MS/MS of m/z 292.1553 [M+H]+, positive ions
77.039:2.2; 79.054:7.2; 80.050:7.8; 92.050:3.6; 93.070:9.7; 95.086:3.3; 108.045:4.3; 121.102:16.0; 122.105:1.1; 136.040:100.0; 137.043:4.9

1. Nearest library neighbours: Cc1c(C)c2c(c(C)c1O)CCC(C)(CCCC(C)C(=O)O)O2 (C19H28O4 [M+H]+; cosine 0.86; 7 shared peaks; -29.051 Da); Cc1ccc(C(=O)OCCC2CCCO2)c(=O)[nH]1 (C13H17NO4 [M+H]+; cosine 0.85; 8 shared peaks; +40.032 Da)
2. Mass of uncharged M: 291.1471
3. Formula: C16H21NO4
4. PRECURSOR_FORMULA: C16H22NO4+
5. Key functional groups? carboxylic acid, amide, phenol, benzene ring
6. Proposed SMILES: Oc1cc(NC(=O)CCC2CCCCC2)ccc1C(=O)O
7. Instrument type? Bruker timsTOF Pro 2
8. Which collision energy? 40 eV
